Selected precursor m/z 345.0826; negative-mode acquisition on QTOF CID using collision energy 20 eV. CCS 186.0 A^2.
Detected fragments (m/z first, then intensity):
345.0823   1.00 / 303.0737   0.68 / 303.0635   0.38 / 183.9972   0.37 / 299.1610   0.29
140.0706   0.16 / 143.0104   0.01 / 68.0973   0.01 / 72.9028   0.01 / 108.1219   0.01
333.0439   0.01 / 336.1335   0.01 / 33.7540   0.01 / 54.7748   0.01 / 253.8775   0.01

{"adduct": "[M-H]-", "formula": "C15H17ClF2N2O3", "smiles": "CC(=O)N1CCCC(O)(C(=O)NCc2cc(F)c(Cl)cc2F)C1"}
